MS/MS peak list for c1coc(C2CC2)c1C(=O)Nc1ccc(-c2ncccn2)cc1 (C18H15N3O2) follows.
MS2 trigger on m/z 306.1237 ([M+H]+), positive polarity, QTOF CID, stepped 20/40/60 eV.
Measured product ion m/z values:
306.125 100 C18H16N3O2+
107.050 34 C7H7O+
77.039 32 C6H5+
135.045 26 C8H7O2+
79.055 23 C6H7+
173.072 6
278.095 6 C16H12N3O2+
170.072 5 C10H8N3+
198.066 4 C11H8N3O+
277.086 3 C16H11N3O2+
155.061 2 C10H7N2+
222.103 2 C14H12N3+
